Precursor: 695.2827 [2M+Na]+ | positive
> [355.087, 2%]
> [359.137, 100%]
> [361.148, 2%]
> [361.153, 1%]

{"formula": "C20H20N2O3", "precursor_ion": "C40H40N4NaO6+", "fragments": "359.137 C20H20N2NaO3+", "instrument": "Bruker timsTOF Pro 2", "collision_energy": "40 eV", "ccs": "249.6"}
